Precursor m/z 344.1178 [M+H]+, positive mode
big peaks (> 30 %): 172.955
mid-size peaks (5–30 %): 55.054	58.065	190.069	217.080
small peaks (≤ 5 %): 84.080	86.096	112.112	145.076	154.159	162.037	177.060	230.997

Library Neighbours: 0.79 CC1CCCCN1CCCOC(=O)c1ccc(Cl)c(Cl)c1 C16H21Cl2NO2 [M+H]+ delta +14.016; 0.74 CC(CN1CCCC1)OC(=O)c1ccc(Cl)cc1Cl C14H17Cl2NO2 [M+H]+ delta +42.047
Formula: C17H23Cl2NO2
Diagnostic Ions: 84.080 = tetrahydropyridinium (piperidine type)
Smiles: CC(CN1C(C)CCCC1C)OC(=O)c1ccc(Cl)cc1Cl
Name: 1-(2,6-dimethylpiperidin-1-yl)propan-2-yl 2,4-dichlorobenzoate
Instrument: Orbitrap ID-X
Collision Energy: NCE 60%
